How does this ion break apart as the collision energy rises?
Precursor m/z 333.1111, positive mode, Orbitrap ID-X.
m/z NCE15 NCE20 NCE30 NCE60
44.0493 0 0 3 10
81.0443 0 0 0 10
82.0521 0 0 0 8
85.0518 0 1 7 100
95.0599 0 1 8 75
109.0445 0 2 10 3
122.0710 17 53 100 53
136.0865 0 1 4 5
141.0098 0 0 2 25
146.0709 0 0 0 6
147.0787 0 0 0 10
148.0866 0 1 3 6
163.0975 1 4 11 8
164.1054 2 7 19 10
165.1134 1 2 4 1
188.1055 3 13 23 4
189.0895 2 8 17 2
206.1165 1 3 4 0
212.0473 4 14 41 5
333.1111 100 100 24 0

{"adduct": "[M+H]+", "fragments": "212.0473 C10H11ClNO2+, 188.1055 C10H12N4+, 164.1054 C8H12N4+, 163.0975 C8H11N4+, 147.0787 C8H9N3+, 141.0098 C7H6ClO+, 122.0710 C6H8N3+, 44.0493 C2H6N+", "formula": "C16H17ClN4O2", "smiles": "Cc1cc2n(CCNC(=O)COc3ccc(Cl)cc3)ccn2n1"}
